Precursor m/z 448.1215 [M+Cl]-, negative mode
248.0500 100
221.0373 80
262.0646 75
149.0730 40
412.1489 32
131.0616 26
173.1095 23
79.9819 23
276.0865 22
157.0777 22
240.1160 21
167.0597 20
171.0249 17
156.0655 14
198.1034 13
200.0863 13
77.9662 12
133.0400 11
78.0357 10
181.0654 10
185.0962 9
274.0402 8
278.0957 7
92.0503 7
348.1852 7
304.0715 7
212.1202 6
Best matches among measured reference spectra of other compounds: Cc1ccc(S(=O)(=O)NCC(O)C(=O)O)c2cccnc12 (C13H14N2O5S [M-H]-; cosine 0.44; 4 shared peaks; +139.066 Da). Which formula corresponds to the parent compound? C20H23N5O3S. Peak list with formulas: 412.1489 C20H22N5O3S-, 248.0500 C11H10N3O2S-, 131.0616 C8H7N2-. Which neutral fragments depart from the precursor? ClH (hydrogen chloride) to 412.1489. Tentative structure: c1cc(S(N)(=O)=O)ccc1-n1nc(C)c(CCC(=O)NCc2ccncc2)c1C. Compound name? 3-[3,5-dimethyl-1-(4-sulfamoylphenyl)-1H-pyrazol-4-yl]-N-[(pyridin-4-yl)methyl]propanamide. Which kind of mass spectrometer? Bruker timsTOF Pro 2. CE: 60 eV. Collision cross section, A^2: 195.6.
